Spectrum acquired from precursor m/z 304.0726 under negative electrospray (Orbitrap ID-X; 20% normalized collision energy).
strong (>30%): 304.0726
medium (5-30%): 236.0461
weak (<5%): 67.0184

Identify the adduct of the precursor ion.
[M-H]-
Neutral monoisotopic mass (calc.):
305.0800
Determine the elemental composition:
C17H11N3O3
Peak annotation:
236.0461 C13H6N3O2-
Predicted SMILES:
O=C(Nc1cccc(-c2nc3ncccc3o2)c1)c1ccco1
